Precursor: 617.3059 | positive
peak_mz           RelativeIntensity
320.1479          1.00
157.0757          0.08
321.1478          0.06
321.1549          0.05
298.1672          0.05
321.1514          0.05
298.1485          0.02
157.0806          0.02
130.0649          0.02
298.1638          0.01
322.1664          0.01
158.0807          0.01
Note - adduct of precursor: [2M+Na]+. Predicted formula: C16H19N5O. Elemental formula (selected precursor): C32H38N10NaO2+. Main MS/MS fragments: 320.1479 C16H19N5NaO+; 157.0757 C10H9N2+. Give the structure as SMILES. CC(C)Cc1nnc(NCc2cnn(-c3ccccc3)c2)o1. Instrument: Bruker timsTOF Pro 2. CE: 20/40/60 eV combined. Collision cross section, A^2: 245.6.
